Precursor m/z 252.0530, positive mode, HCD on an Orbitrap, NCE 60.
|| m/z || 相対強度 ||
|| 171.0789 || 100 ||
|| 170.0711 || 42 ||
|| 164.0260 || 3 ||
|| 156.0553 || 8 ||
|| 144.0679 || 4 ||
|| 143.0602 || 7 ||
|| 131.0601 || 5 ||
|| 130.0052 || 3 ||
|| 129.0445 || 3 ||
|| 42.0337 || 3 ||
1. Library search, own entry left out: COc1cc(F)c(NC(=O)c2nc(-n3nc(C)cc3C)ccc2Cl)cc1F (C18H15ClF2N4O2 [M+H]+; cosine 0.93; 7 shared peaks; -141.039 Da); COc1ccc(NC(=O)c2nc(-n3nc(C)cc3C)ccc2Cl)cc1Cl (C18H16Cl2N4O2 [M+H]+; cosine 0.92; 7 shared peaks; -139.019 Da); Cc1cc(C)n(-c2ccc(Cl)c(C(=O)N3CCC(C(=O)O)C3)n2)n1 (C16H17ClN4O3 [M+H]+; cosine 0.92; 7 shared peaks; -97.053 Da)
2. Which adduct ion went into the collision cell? [M+H]+
3. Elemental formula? C11H10ClN3O2
4. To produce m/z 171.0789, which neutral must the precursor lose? CH2ClO2
5. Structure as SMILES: Cc1cc(C)n(-c2ccc(Cl)c(C(=O)O)n2)n1
